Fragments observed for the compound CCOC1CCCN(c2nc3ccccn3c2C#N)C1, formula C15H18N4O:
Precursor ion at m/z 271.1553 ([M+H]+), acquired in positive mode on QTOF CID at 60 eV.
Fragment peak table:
strong (>30%): 78.034 [C5H4N+] 169.052 [C9H5N4+]
medium (5-30%): 144.056 [C8H6N3+] 143.048 171.068 [C9H7N4+] 142.040 [C8H4N3+] 158.060 157.064 90.034 209.083 [C12H9N4+] 183.070 170.072 [C10H8N3+]
